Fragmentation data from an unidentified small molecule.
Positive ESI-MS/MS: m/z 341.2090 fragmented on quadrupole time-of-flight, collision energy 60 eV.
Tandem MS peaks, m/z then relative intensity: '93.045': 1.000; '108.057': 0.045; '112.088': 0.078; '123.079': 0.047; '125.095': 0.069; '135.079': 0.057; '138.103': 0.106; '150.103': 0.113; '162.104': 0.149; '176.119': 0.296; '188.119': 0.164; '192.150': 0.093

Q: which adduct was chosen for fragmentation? [M+H]+. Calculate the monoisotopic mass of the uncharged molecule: 340.2012. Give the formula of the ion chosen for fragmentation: C18H25N6O+. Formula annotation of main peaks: 188.119 C11H14N3+, 176.119 C10H14N3+, 93.045 C5H5N2+. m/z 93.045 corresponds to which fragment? C5H5N2+. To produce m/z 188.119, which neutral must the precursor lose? C7H11N3O. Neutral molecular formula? C18H24N6O. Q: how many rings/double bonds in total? 10. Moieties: amide; pyrrolidine. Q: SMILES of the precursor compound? Cc1cnc(C(=O)N2CC(c3nc(C(C)C)n[nH]3)C(C3CC3)C2)cn1.
